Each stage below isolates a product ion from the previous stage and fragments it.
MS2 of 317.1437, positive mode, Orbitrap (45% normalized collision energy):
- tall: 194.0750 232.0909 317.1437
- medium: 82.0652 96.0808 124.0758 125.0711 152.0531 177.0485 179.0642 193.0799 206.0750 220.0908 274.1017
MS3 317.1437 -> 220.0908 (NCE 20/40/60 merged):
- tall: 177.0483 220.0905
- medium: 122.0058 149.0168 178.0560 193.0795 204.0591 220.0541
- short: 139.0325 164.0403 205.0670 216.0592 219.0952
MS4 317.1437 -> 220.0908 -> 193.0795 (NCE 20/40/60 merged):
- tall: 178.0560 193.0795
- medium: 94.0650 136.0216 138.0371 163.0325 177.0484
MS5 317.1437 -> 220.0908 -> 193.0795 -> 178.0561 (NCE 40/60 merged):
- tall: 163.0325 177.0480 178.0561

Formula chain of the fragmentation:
C16H21N4OS+ -(C5H7NO)-> C11H14N3S+ -(CHN)-> C10H13N2S+ -(CH3)-> C9H10N2S+
1. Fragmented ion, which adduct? [M+H]+
2. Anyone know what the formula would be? C16H20N4OS
3. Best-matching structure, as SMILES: CCc1nc(N2CCN3C(=O)CCC3C2)c2scc(C)c2n1
